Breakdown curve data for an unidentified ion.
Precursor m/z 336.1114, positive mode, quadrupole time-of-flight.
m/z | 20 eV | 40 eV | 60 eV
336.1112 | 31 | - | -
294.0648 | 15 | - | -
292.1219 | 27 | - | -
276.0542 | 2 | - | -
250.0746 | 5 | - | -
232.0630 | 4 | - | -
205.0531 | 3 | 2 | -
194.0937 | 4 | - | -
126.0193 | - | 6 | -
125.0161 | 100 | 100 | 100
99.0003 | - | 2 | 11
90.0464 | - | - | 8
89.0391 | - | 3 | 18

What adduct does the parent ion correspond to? [M+H]+
Fragment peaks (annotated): 294.0648 C13H13ClN3O3+; 292.1219 C15H19ClN3O+; 125.0161 C7H6Cl+; 89.0391 C7H5+
What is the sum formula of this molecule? C16H18ClN3O3
Assigned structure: CC(C)N(Cc1cccc(Cl)c1)C(=O)Cn1cc(C(=O)O)cn1
